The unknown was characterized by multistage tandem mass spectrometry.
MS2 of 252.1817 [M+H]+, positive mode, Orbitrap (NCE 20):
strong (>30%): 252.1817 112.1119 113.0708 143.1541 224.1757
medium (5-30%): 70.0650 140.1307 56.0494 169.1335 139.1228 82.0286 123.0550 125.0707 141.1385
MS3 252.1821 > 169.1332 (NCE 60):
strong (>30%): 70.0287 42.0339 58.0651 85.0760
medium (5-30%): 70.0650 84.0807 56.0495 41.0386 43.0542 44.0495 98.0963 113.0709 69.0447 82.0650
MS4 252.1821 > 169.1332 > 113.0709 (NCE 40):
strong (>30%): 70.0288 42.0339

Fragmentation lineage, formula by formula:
C12H22N5O+ -(C3H5N3)-> C9H17N2O+ -(C4H8)-> C5H9N2O+
formula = C12H21N5O
smiles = CC(C)C1CN(C)CCN1C(=O)c1cnnn1C
